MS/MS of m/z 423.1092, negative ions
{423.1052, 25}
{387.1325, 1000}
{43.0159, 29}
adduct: [M+Cl]-
candidate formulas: C21H19F3N2O2 (-0.2 ppm), C19H16N8O2 (+0.5 ppm), C13H23F3N4O4S (+1.5 ppm), C14H19F3N8S (-1.9 ppm), C13H26F2N4O3S2 (-4.2 ppm); 63 CHNOPSFCl formulas within 5 ppm
formula: C21H19F3N2O2
fragments: 387.1325 C21H18F3N2O2-
smiles: O=C(Nc1ccc2c(c1)N(C(=O)C1CC1)CCC2)c1ccc(C(F)(F)F)cc1
instrument: Orbitrap ID-X
collision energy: 15% (normalized)
